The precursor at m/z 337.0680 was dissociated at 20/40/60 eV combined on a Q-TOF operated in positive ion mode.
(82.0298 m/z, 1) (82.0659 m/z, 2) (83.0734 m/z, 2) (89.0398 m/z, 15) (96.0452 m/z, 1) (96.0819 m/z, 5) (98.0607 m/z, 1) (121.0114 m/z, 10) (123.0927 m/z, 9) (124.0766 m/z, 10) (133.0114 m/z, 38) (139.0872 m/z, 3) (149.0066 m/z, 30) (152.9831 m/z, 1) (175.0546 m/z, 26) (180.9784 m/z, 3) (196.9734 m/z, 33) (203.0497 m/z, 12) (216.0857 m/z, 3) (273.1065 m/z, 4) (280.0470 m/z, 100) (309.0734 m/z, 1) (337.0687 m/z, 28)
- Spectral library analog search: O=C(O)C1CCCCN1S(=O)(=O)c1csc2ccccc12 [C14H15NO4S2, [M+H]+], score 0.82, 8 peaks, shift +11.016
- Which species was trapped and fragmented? [M+H]+
- If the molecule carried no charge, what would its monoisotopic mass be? 336.0602
- State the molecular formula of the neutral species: C15H16N2O3S2
- Which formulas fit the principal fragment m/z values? 280.0470 C13H14NO2S2+, 196.9734 C8H5O2S2+, 133.0114 C8H5S+, 124.0766 C7H10NO+, 123.0927 C7H11N2+, 96.0819 C6H10N+, 89.0398 C7H5+
- Suggested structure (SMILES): O=S(=O)(c1csc2ccccc12)N1CCCC12CCNC2=O
